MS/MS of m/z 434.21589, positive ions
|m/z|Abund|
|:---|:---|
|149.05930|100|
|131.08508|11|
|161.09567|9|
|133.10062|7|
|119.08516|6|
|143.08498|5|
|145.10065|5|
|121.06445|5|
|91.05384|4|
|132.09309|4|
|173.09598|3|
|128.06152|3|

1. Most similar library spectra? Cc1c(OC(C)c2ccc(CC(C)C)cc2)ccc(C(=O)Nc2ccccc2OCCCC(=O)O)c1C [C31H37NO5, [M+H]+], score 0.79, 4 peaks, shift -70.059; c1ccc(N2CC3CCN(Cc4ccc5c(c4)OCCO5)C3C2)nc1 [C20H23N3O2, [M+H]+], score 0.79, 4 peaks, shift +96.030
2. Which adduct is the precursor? [M+NH4]+
3. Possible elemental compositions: C18H35Cl2FN2OS (-2.5 ppm), C11H29ClN10O3S (-3.0 ppm), C23H28O7 (-3.5 ppm), C14H30FN4O7P (-3.7 ppm), C19H32N2O4S2 (+4.1 ppm); 63 CHNOPSFCl formulas within 5 ppm
4. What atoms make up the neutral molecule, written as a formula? C23H28O7
5. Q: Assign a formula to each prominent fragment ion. 161.09567 C11H13O+; 149.05930 C9H9O2+; 133.10062 C10H13+; 131.08508 C10H11+; 119.08516 C9H11+
6. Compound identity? Licogliflozin
7. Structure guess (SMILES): CCc1ccc(C2OC(CO)C(O)C(O)C2O)cc1Cc1ccc2c(c1)OCCO2
8. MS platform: Orbitrap ID-X
9. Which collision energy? 60% (normalized)
